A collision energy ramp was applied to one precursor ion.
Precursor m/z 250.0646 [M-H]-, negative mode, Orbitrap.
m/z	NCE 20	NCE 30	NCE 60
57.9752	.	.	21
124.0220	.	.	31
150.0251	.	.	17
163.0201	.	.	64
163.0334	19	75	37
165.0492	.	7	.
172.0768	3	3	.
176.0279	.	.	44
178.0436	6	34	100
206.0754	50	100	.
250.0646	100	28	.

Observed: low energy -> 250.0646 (C11H12N3O2S-) base peak; high energy -> 178.0436 (C8H8N3S-) base peak.
Write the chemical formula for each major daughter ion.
206.0754 C10H12N3S-; 178.0436 C8H8N3S-; 176.0279 C8H6N3S-; 163.0334 C8H7N2S-; 163.0201 C7H5N3S-; 150.0251 C7H6N2S-
Neutral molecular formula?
C11H13N3O2S
Molecular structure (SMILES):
c12ncnc(NC(C)C(=O)O)c1c(C)c(C)s2
